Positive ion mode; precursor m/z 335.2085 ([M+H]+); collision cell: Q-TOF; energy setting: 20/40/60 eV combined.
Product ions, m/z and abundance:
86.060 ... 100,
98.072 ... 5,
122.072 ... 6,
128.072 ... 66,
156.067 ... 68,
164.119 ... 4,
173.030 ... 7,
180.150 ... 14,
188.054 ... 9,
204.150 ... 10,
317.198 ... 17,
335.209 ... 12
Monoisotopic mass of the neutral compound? 334.2005. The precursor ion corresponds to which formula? C17H27N4O3+. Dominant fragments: 317.198 C17H25N4O2+; 180.150 C10H18N3+; 156.067 C7H10NO3+; 128.072 C6H10NO2+; 86.060 C4H8NO+. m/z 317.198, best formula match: C17H25N4O2+. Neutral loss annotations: H2O (water) to 317.198. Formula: C17H26N4O3. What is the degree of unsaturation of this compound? 7. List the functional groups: amide, morpholine, pyrazole. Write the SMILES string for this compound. CC(=O)N1CCOCC1C(=O)Nc1cc(C)n(C2CCCCC2)n1. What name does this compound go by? 4-acetyl-N-(1-cyclohexyl-5-methyl-1H-pyrazol-3-yl)morpholine-3-carboxamide.
